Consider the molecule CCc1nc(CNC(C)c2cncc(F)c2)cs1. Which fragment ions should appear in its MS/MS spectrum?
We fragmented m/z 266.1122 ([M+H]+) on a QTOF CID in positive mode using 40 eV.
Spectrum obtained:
70.996 49
77.039 5
96.025 13
97.045 7
98.040 7
104.050 4
124.056 74
126.038 100
126.072 2
141.048 6
